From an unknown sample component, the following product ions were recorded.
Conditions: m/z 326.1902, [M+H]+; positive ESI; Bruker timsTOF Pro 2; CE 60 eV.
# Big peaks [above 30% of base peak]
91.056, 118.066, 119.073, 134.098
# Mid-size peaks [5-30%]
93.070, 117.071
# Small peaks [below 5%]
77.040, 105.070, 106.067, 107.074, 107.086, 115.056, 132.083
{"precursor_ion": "C16H28N3O2S+", "fragments": "134.098 C9H12N+, 119.073 C8H9N+, 118.066 C8H8N+, 117.071 C9H9+, 105.070 C8H9+, 93.070 C7H9+, 91.056 C7H7+, 77.040 C6H5+", "formula": "C16H27N3O2S", "smiles": "CN(C)c1ccccc1CN1CCC(N(C)S(C)(=O)=O)CC1"}
